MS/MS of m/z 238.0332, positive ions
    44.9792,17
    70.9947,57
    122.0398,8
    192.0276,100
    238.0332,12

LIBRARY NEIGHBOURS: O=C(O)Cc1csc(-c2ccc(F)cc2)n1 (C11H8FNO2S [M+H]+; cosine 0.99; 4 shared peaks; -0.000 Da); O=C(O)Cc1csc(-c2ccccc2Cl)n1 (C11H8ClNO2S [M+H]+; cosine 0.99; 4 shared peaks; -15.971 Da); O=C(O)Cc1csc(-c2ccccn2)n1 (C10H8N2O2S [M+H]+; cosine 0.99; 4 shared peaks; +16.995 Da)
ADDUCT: [M+H]+
NEUTRAL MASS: 237.0260
CANDIDATE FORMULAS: C11H8FNO2S (-0.2 ppm), C5H7F4NO5 (-0.5 ppm), C6H9ClFN5S (+3.4 ppm), C8H6F3NO4 (+4.4 ppm), C14H7NOS (+4.6 ppm); 7 CHNOPSFCl formulas within 5 ppm
FORMULA: C11H8FNO2S
FRAGMENTS: 192.0276 C10H7FNS+
SMILES: O=C(O)Cc1csc(-c2ccccc2F)n1
INSTRUMENT: Orbitrap ID-X
COLLISION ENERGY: merged NCE 20/30/60
